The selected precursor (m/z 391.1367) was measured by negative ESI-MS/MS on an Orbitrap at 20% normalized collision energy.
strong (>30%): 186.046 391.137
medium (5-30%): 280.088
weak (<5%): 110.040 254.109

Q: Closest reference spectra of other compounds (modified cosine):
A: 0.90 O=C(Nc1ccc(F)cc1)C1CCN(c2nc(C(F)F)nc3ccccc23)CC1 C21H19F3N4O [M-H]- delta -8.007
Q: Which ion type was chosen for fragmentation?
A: [M-H]-
Q: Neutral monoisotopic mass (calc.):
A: 392.1449
Q: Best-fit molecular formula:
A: C22H18F2N4O
Q: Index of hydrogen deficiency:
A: 15
Q: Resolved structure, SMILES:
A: O=C(Nc1ccc(F)cc1)C1CCN(c2c(C#N)cnc3ccc(F)cc23)CC1
